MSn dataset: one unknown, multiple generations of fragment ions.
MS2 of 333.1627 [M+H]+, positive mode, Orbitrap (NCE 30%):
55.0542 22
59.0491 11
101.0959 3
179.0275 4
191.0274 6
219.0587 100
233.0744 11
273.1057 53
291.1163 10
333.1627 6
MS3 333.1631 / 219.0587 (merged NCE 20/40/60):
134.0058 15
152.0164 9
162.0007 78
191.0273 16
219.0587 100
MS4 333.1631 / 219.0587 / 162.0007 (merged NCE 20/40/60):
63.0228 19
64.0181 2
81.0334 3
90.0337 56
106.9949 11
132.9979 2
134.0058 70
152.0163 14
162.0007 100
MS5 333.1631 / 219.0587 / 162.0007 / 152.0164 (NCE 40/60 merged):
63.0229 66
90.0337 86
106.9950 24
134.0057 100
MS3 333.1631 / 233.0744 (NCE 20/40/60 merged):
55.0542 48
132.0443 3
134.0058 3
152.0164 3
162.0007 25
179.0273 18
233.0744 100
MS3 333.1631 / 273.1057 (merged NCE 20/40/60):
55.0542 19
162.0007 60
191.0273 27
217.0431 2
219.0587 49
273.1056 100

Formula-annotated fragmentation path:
C18H25N2O2S+, minus C7H14O gives C11H11N2OS+, minus C3H7N gives C8H4NOS+
C18H25N2O2S+, minus C6H12O gives C12H13N2OS+
C18H25N2O2S+, minus C3H8O gives C15H17N2OS+
Question: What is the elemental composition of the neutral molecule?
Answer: C18H24N2O2S
Question: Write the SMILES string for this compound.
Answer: CC(C)OCCCn1c(SCC2CC2)nc2ccccc2c1=O
